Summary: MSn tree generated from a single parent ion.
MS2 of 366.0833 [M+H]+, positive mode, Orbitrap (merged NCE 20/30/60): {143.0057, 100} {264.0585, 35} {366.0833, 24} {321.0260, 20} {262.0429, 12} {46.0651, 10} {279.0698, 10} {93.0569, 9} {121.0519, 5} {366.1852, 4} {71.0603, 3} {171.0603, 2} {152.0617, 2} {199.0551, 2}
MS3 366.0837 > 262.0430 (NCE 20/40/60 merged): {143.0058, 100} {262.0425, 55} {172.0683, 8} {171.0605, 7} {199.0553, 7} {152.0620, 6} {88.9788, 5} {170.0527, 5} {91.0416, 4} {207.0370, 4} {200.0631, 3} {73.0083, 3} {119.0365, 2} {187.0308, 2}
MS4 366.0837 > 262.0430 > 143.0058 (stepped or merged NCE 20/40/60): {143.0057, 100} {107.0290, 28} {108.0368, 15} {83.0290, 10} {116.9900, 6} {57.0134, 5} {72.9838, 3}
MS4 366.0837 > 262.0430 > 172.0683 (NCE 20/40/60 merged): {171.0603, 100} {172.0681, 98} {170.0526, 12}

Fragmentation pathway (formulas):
C17H18ClFN3OS+ -(C3H8N2S)-> C14H10ClFNO+ -(C7H5NO)-> C7H5ClF+
C17H18ClFN3OS+ -(C3H8N2S)-> C14H10ClFNO+ -(C2HClNO)-> C12H9F+
formula	C17H17ClFN3OS
smiles	CCNC(=S)NN=Cc1cccc(OCc2c(F)cccc2Cl)c1
name	3-[(2-chloro-6-fluorobenzyl)oxy]benzaldehyde N-ethylthiosemicarbazone
